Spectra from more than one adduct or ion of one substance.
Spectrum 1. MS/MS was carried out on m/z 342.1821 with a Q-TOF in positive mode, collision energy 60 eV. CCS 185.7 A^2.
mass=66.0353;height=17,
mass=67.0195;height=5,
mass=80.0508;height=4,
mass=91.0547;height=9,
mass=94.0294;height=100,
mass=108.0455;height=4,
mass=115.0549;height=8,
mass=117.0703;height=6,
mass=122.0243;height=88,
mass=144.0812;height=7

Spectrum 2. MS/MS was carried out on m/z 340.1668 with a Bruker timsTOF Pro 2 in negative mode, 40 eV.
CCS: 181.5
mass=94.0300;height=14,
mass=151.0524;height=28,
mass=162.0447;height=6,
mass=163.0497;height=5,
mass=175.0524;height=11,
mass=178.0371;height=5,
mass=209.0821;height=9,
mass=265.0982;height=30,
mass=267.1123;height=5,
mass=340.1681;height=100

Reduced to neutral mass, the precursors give 341.1748 from 342.1821 as [M+H]+; 341.1741 from 340.1668 as [M-H]-.
1. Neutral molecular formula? C19H23N3O3
2. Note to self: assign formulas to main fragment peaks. from the [M+H]+ precursor, 122.0243 C6H4NO2+, 115.0549 C9H7+, 94.0294 C5H4NO+, 91.0547 C7H7+, 66.0353 C4H4N+
3. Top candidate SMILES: CN(CC1OCCN(C)C1c1ccccc1)C(=O)c1cc[nH]c(=O)c1
